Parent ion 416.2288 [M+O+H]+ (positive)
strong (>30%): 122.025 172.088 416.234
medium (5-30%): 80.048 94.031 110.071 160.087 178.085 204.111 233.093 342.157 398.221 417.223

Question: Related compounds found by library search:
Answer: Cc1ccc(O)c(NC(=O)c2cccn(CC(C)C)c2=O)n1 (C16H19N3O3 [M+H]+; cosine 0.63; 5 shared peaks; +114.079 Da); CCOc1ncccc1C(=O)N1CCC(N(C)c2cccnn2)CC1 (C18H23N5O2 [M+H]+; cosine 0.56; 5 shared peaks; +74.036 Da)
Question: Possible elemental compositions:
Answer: C17H33F3N3O2P (+0.9 ppm), C21H29N5O3 (-1.1 ppm), C12H31FN9O3P (-1.4 ppm); 53 CHNOPSFCl formulas within 10 ppm
Question: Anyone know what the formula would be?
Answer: C21H29N5O3
Question: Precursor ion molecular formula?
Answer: C21H30N5O4+
Question: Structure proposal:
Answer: COC1CC(CNC(=O)c2cccnc2OCC(C)C)N(c2cc(C)ncn2)C1
Question: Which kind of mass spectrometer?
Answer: Bruker timsTOF Pro 2
Question: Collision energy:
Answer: 20/40/60 eV combined
Question: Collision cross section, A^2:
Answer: 203.7
